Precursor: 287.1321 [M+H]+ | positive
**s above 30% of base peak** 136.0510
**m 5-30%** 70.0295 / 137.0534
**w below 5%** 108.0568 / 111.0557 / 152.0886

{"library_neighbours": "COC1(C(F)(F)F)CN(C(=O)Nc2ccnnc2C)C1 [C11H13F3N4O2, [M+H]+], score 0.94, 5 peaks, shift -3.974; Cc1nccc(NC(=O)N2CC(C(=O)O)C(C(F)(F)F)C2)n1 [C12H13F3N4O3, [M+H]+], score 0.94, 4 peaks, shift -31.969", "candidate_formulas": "C13H20FN2O2P (+0.6 ppm), C12H16F2N4O2 (+2.4 ppm), C11H20F2O6 (+7.1 ppm), C7H19FN6O3S (+8.7 ppm), C9H20F2N4O2S (-9.4 ppm); 26 CHNOPSFCl formulas within 10 ppm", "formula": "C12H16F2N4O2", "smiles": "Cc1nnccc1NC(=O)N1CCOCC1CC(F)F", "name": "3-(2,2-difluoroethyl)-N-(3-methylpyridazin-4-yl)morpholine-4-carboxamide", "instrument": "Bruker timsTOF Pro 2", "collision_energy": "40 eV"}
